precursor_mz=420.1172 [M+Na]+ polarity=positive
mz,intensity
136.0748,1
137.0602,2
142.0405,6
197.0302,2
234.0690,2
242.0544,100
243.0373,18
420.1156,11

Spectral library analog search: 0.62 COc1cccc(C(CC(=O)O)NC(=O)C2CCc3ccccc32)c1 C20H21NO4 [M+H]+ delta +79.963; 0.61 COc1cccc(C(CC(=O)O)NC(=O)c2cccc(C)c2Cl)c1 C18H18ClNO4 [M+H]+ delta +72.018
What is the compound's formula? C20H19N3O6
Molecular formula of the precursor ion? C20H19N3NaO6+
Rings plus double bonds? 13
Which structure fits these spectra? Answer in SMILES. COc1ccc(C(CC(=O)O)NC(=O)Cn2c(=O)[nH]c3ccccc3c2=O)cc1
Which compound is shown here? 3-[2-(2,4-dioxo-1,2,3,4-tetrahydroquinazolin-3-yl)acetamido]-3-(4-methoxyphenyl)propanoic acid
Which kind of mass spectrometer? Bruker timsTOF Pro 2
Which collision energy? 40 eV
Collision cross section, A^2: 199.0
